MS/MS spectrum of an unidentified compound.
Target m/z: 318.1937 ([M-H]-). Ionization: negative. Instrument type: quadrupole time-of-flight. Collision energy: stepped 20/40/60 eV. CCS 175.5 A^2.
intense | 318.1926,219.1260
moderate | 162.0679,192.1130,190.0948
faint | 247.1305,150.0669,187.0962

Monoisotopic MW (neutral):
319.2008
Major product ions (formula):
192.1130 C10H14N3O-
Fragment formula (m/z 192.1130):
C10H14N3O-
Neutral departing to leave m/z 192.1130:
C6H10N2O
Elemental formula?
C16H25N5O2
Determine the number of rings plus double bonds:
7
Compound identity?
N-cyclopropyl-2-[3-(4-acetamido-1H-pyrazol-3-yl)piperidin-1-yl]-N-methylacetamide
Annotated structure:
C(C)(=O)Nc1c[nH]nc1C1CCCN(CC(=O)N(C)C2CC2)C1
